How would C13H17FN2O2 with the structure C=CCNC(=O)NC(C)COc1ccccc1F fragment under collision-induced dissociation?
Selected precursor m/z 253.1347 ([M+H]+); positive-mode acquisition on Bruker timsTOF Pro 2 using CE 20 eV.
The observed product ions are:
mz	Relative
125.0401	7
141.1024	8
153.0714	42
170.0981	100
253.1350	4
Collision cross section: 155.2
